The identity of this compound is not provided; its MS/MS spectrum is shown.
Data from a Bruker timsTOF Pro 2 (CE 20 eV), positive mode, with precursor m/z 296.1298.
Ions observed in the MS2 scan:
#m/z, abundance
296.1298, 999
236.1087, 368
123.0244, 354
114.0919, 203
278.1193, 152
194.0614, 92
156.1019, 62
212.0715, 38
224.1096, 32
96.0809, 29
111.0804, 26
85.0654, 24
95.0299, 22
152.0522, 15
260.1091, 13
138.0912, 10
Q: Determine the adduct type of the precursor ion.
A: [M+H]+
Q: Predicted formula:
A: C15H18FNO4
Q: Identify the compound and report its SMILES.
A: O=C(O)CCN(CC1CCCO1)C(=O)c1cccc(F)c1
